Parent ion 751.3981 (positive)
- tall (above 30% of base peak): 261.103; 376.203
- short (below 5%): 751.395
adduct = [2M+H]+
neutral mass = 375.1947
formula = C23H25N3O2
fragments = 376.203 C23H26N3O2+; 261.103 C17H13N2O+
smiles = O=C(c1cccc(NCc2cnc3ccccc3c2)c1)N1CCC(CO)CC1
instrument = Bruker timsTOF Pro 2
collision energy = 20/40/60 eV combined
ccs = 262.8
